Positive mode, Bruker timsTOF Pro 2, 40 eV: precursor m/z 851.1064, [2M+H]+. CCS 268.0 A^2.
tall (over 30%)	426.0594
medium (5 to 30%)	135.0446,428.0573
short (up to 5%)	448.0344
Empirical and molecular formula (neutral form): C20H15N3O4S2
